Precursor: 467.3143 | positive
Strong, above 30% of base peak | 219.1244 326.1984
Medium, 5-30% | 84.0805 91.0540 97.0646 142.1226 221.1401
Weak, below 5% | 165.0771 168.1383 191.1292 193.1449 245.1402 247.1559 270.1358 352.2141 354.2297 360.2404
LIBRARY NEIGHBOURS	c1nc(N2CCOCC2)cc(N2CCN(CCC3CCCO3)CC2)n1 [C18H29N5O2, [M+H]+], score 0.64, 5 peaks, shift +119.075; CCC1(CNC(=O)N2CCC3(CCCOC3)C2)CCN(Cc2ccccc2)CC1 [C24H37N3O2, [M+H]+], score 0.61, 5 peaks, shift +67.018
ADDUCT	[M+H]+
CANDIDATE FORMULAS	C25H51ClOS2 (+0.1 ppm), C30H42O4 (-2.8 ppm), C26H38N6O2 (+3.0 ppm), C23H48ClN2O3P (-4.5 ppm); 36 CHNOPSFCl formulas within 5 ppm
FORMULA	C26H38N6O2
FRAGMENTS	326.1984 C18H24N5O+, 221.1401 C11H17N4O+, 219.1244 C11H15N4O+, 142.1226 C8H16NO+, 84.0805 C5H10N+
DIAGNOSTIC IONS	91.0540 = benzyl/tropylium
SMILES	CC(C)CNc1nc(N2CCN(CC3CCCOC3)CC2)ncc1C(=O)NCc1ccccc1
INSTRUMENT	Orbitrap ID-X
COLLISION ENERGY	NCE 45
